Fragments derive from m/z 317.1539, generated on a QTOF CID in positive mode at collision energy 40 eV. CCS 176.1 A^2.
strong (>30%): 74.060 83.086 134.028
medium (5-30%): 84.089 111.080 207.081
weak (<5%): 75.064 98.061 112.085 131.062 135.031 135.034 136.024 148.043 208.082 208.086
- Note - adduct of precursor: [M+H]+
- Mass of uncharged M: 316.1457
- To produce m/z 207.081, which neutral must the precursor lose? C7H10O
- Elemental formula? C14H24N2O4S
- Putative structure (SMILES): CNC(=O)CC1CS(=O)(=O)CCN1C(=O)CC1CCCC1
- Compound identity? 2-[4-(2-cyclopentylacetyl)-1,1-dioxo-1lambda6-thiomorpholin-3-yl]-N-methylacetamide
